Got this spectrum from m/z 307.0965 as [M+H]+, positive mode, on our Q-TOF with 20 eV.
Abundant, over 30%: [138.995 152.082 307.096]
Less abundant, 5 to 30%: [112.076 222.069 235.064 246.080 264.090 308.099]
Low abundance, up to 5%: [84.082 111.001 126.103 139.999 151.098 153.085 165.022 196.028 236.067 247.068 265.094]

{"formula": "C14H15ClN4O2", "precursor_ion": "C14H16ClN4O2+", "diagnostic_ions": "84.082 = tetrahydropyridinium (piperidine type)", "groups": "amide; benzene ring; piperidine; aryl chloride", "smiles": "Nc1nnc(C2CCCN(C(=O)c3cccc(Cl)c3)C2)o1"}
